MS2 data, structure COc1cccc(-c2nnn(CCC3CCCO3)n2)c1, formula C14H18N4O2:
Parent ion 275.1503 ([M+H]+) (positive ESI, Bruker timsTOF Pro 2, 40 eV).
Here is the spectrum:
**s [above 30% of base peak]** 79.055 81.071 134.061
**m [5-30%]** 71.050 77.039 108.057 149.072
**w [below 5%]** 91.055 99.081 107.050 120.057 146.060
CCS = 165.1
